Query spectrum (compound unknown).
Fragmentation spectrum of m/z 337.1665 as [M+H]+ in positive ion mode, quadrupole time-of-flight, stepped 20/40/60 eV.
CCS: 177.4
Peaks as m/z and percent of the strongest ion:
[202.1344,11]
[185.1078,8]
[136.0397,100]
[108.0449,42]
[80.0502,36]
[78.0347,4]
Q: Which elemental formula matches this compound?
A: C19H20N4O2
Q: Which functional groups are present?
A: amide, aniline nitrogen, nitrile, benzene ring, pyridine, piperidine
Q: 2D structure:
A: c1ccc(C#N)c(N2CCCC(NC(=O)Cn3ccccc3=O)C2)c1
